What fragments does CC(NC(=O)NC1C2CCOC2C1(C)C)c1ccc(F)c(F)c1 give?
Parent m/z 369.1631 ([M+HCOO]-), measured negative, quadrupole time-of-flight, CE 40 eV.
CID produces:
peak_mz = 103.055, 113.021, 149.082, 167.018, 182.042
Int. = 4, 100, 2, 20, 32
CCS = 187.7
